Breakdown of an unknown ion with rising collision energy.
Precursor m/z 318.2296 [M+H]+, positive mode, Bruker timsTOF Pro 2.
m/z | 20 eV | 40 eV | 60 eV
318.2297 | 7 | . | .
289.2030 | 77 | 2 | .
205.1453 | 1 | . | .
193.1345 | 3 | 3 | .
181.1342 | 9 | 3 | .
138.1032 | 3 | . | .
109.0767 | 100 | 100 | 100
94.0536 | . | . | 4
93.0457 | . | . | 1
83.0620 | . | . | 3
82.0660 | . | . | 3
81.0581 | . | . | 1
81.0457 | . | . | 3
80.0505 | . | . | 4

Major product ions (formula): 289.2030 C16H25N4O+; 109.0767 C6H9N2+. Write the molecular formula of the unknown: C17H27N5O. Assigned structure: CCn1nccc1C1OCCCC1CNCc1c(C)cnn1C.
